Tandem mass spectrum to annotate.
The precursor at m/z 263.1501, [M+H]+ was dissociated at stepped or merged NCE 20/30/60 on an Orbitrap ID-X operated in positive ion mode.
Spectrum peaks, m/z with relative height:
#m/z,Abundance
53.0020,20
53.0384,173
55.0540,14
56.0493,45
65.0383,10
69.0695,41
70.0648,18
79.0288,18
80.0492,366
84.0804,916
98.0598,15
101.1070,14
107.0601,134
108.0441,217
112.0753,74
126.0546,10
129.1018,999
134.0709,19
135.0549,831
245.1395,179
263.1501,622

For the [M+H]+ case the neutral comes to 263.1501 - 1.0073 = 262.1428 Da.
My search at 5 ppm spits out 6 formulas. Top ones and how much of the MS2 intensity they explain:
C13H18N4O2 -0.6 ppm, 100%
C8H19ClN8 +2.7 ppm, 39%
C12H22O6 +4.5 ppm, 6%
C10H19FN4O3 -4.9 ppm, 66%
Best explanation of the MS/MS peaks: C13H18N4O2 (-0.6 ppm, RDBE 7).
Fragment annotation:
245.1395 C13H17N4O+, loss of water (H2O)
135.0549 C7H7N2O+, loss of C6H12N2O
129.1018 C6H13N2O+, loss of C7H6N2O
108.0441 C6H6NO+, loss of C7H13N3O
84.0804 C5H10N+, loss of C8H9N3O2
80.0492 C5H6N+, loss of C8H13N3O2
53.0384 C4H5+, loss of C9H14N4O2
Bond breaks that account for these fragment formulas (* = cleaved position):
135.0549 *C(=O)c1cncnc1CC
129.1018 *NC1CCCCNC1=O
53.0384 *CCCC*
Note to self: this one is CCc1ncncc1C(=O)NC1CCCCNC1=O, C13H18N4O2.
Note: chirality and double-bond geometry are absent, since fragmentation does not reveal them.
